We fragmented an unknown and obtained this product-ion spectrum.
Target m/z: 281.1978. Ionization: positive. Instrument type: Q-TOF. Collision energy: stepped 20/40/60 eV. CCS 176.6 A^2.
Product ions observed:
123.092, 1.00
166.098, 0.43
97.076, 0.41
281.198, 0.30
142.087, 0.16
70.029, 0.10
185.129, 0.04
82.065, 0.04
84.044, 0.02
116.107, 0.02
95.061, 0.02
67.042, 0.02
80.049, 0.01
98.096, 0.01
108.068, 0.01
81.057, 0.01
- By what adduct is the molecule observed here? [M+H]+
- Any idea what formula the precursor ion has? C14H25N4O2+
- Dominant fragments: 185.129 C9H17N2O2+; 166.098 C8H12N3O+; 142.087 C7H12NO2+; 123.092 C7H11N2+; 97.076 C5H9N2+; 82.065 C5H8N+; 70.029 C3H4NO+
- For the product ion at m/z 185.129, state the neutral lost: C5H8N2
- MolecularFormula: C14H24N4O2
- Which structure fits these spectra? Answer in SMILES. Cc1c(C(C)NC(=O)N2CC(C)OC(C)C2)cnn1C
